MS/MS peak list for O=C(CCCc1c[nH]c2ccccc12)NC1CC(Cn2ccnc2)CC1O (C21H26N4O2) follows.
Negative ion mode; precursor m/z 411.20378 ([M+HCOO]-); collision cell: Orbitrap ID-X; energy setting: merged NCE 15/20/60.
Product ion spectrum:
44.99771:10 58.02933:2[C2H4NO-] 67.02962:53[C3H3N2-] 116.05008:3[C8H6N-] 142.06563:4[C10H8N-] 184.07613:3[C12H10NO-] 201.10263:16[C12H13N2O-] 365.19791:100[C21H25N4O2-]
